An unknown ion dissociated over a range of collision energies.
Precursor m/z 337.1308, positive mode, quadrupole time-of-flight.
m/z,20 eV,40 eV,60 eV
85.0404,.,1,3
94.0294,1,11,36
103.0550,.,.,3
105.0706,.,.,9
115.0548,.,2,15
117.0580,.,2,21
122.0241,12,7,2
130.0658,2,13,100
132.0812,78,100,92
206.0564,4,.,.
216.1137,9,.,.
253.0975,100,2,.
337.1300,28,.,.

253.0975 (C15H13N2O2+) rules the low-energy spectrum, and 130.0658 (C9H8N+) rules the high-energy one.
ADDUCT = [M+H]+
FRAGMENTS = 253.0975 C15H13N2O2+; 132.0812 C9H10N+; 130.0658 C9H8N+; 122.0241 C6H4NO2+; 117.0580 C8H7N+; 115.0548 C9H7+; 94.0294 C5H4NO+
FORMULA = C18H16N4O3
SMILES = Cc1nnc(C2Cc3ccccc3CN2C(=O)c2ncccc2O)o1
